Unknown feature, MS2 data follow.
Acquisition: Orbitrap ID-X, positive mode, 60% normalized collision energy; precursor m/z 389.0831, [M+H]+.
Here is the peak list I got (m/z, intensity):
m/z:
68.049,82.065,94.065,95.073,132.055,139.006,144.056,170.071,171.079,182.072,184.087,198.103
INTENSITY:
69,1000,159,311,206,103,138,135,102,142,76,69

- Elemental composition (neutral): C18H17ClN4O2S
- Molecular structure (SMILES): N#Cc1ccc(N2CC3CCN(S(=O)(=O)c4ccccc4Cl)C3C2)nc1
